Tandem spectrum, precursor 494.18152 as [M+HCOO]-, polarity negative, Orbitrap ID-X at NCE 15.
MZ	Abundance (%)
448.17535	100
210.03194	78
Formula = C21H28ClN5O4
Fragments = 448.17535 C21H27ClN5O4-; 210.03194 C10H9ClNO2-
Smiles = CC1CN(C(=O)Cn2cc(NC(=O)NCC(C)(O)c3cccc(Cl)c3)cn2)CC(C)O1
